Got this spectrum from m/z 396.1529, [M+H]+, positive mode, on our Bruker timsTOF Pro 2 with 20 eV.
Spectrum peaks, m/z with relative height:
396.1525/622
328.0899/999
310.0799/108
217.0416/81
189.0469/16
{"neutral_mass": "395.1445", "formula": "C22H19F2N3O2", "smiles": "O=C(c1nn(-c2ccc(F)cc2)ccc1=O)N(c1ccc(F)cc1)C1CCCC1"}
